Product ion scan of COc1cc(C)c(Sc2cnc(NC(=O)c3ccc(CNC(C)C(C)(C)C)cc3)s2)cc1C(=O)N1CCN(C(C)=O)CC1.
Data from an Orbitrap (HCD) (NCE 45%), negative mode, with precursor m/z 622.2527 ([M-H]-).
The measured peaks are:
292.0876 100%
314.1320 40%
95.9784 39% = C3N2S-
307.1111 33% = C15H19N2O3S-
291.0810 3% = C14H15N2O3S-
622.2487 3%
